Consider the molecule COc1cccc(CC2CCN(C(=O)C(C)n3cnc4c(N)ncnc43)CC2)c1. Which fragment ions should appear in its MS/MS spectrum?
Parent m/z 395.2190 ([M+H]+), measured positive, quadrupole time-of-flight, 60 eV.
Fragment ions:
82.0661	100	C5H8N+
91.0550	16	C7H7+
110.0973	37	C7H12N+
119.0360	25	C5H3N4+
121.0657	73	C8H9O+
136.0626	86	C5H6N5+
144.0578	17
146.0732	13
147.0813	19	C10H11O+
159.0813	27	C11H11O+
161.0965	16	C11H13O+
162.0780	77	C7H8N5+
175.1123	14	C12H15O+
206.1544	19	C13H20NO+
232.1704	67	C15H22NO+
CCS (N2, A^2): 186.1
